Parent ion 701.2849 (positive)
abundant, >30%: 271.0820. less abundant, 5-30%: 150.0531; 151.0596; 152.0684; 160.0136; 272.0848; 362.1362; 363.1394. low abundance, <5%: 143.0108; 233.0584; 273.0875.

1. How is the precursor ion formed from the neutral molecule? [2M+Na]+
2. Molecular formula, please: C20H21NO4
3. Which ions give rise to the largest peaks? 362.1362 C20H21NNaO4+, 233.0584 C14H10NaO2+, 152.0684 C6H11NNaO2+, 150.0531 C6H9NNaO2+
4. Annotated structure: O=C(OCC(=O)N1CCCC1)c1ccccc1OCc1ccccc1
5. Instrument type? Bruker timsTOF Pro 2
6. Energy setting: 60 eV
7. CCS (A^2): 245.9
